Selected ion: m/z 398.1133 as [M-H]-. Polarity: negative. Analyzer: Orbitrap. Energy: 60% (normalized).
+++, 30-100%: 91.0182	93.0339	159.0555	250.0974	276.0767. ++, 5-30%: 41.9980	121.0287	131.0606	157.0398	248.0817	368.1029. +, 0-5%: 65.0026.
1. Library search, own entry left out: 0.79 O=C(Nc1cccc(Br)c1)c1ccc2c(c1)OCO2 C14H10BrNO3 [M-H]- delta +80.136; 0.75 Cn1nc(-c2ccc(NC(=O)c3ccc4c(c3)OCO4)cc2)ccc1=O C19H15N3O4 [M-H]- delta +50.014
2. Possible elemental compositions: C24H18FN3S (+0.1 ppm), C10H22ClN9O4S (+0.4 ppm), C14H16F3N9S (+1.1 ppm), C23H17N3O4 (-3.3 ppm); 80 CHNOPSFCl formulas within 5 ppm
3. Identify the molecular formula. C23H17N3O4
4. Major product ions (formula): 276.0767 C16H10N3O2-; 250.0974 C15H12N3O-; 159.0555 C9H7N2O-; 93.0339 C6H5O-; 91.0182 C6H3O-
5. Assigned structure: O=c1c2ccccc2nc(C)n1-c1cccc(NC(=O)c2ccc3c(c2)OCO3)c1
